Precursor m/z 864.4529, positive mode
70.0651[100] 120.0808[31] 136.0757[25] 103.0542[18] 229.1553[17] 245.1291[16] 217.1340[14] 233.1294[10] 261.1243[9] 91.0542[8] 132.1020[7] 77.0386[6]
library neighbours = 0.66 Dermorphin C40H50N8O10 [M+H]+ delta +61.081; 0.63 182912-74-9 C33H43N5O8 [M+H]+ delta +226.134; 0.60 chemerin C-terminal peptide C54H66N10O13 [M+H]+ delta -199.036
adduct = [M+H]+
formula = C44H61N7O11
precursor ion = C44H62N7O11+
class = Organic acids and derivatives > Carboxylic acids and derivatives > Amino acids, peptides, and analogues
groups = carboxylic acid, amide, phenol, primary amine, benzene ring, pyrrolidine
name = H-Tyr-Pro-Phe-Val-Glu-Pro-Ile-OH
smiles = CCC(C)C(NC(=O)C1CCCN1C(=O)C(CCC(=O)O)NC(=O)C(NC(=O)C(Cc1ccccc1)NC(=O)C1CCCN1C(=O)C(N)Cc1ccc(O)cc1)C(C)C)C(=O)O
instrument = Orbitrap ID-X, MSn scans merged into one pseudo-MS2
collision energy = merged NCE 20/30/40/60
